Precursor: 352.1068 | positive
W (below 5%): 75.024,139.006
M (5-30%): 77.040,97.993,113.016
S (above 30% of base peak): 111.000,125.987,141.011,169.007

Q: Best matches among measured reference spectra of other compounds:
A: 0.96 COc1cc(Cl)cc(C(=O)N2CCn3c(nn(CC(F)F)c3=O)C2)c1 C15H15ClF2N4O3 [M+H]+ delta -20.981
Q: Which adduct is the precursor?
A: [M+H]+
Q: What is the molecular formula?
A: C16H18ClN3O4
Q: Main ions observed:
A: 169.007 C8H6ClO2+, 141.011 C7H6ClO+, 111.000 C6H4Cl+
Q: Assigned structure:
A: COc1cc(Cl)cc(C(=O)N2CC(C)OC(c3nnc(C)o3)C2)c1
Q: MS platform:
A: Bruker timsTOF Pro 2
Q: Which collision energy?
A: 60 eV
Q: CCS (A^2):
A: 181.6
